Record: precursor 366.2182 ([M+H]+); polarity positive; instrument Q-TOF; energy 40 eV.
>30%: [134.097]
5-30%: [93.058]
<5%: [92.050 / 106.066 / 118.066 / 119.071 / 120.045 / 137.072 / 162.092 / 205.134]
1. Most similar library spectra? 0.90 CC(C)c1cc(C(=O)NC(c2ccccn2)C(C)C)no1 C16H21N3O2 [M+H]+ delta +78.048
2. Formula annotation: C22H27N3O2
3. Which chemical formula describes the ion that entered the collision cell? C22H28N3O2+
4. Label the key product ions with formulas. 134.097 C9H12N+; 93.058 C6H7N+; 92.050 C6H6N+
5. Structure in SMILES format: CCCC(C(=O)Nc1ccc(C(=O)NC2CCCC2)cc1)c1ccccn1
6. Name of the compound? N-cyclopentyl-4-[2-(pyridin-2-yl)pentanamido]benzamide
